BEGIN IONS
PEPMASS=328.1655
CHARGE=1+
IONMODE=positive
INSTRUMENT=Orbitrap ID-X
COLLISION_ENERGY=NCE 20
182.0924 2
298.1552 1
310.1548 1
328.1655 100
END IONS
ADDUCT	[M+H]+
FORMULA	C18H21N3O3
GROUPS	ester; methoxy; benzene ring
SMILES	C1(C(=O)OC)CCc2nnc(C3OCCC3c3ccccc3)n2C1
